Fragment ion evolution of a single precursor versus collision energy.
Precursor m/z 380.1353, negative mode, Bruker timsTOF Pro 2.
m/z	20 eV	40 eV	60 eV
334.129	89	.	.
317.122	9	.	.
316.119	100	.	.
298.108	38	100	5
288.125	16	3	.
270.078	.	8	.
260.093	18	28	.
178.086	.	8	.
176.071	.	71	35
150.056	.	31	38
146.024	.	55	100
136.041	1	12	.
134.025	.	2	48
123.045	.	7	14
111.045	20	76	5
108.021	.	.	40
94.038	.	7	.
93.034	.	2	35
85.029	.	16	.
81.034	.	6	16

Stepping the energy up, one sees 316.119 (C17H18NO5-) lose its lead to 146.024 (C8H4NO2-).
- Precursor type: [M+HCOO]-
- Interpreted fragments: 334.129 C17H20NO6-; 316.119 C17H18NO5-; 288.125 C16H18NO4-; 260.093 C14H14NO4-; 150.056 C8H8NO2-; 146.024 C8H4NO2-; 136.041 C7H6NO2-; 134.025 C7H4NO2-
- Which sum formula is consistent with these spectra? C17H21NO6
- Translate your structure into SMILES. c1c(OC)ccc2c1OCCC2NC(=O)C1=CC(O)C(O)C(O)C1
- Compound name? (3R,4S,5R)-3,4,5-trihydroxy-N-(7-methoxy-3,4-dihydro-2H-1-benzopyran-4-yl)cyclohex-1-ene-1-carboxamide
